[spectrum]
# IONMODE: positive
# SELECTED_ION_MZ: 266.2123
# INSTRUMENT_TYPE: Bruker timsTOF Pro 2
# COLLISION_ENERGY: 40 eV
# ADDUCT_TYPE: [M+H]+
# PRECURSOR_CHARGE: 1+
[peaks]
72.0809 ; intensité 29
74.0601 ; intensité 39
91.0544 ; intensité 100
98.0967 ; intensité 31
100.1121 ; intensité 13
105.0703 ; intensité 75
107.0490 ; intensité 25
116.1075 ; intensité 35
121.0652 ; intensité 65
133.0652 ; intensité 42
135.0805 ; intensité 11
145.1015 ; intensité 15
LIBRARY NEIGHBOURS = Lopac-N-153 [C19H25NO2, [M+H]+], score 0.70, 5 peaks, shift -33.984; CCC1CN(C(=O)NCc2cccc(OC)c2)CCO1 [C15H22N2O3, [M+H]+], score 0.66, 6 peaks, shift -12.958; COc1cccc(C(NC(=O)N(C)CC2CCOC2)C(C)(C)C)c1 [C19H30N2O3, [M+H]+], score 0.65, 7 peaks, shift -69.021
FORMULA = C16H27NO2
FRAGMENTS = 133.0652 C9H9O+; 121.0652 C8H9O+; 105.0703 C8H9+; 91.0544 C7H7+; 74.0601 C3H8NO+
GROUPS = alcohol; secondary amine; benzene ring
NAME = 1-(2-tert-butylphenoxy)-3-[(propan-2-yl)amino]propan-2-ol
SMILES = CC(C)NCC(O)COc1ccccc1C(C)(C)C
